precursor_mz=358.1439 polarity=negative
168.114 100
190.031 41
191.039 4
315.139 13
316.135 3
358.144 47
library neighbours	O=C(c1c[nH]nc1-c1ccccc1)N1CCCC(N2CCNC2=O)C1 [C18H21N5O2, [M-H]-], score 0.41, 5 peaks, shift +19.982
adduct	[M-H]-
candidate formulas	C18H22ClN5O (-0.3 ppm), C16H18FN7O2 (+1.6 ppm), C12H23F2N3O7 (+2.1 ppm), C11H18F5N7O (+5.2 ppm); 65 CHNOPSFCl formulas within 10 ppm
formula	C18H22ClN5O
precursor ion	C18H21ClN5O-
fragments	316.135 C16H19ClN5-, 315.139 C17H20ClN4-, 191.039 C10H8ClN2-, 168.114 C8H14N3O-
neutral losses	CHNO (isocyanic acid) to 315.139
groups	tertiary amine; urea; benzene ring; piperidine; pyrazole; aryl chloride
name	1-(1-{[3-(3-chlorophenyl)-1H-pyrazol-4-yl]methyl}piperidin-3-yl)imidazolidin-2-one
smiles	O=C1NCCN1C1CCCN(Cc2c[nH]nc2-c2cccc(Cl)c2)C1
instrument	Bruker timsTOF Pro 2
collision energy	40 eV
ccs	182.0
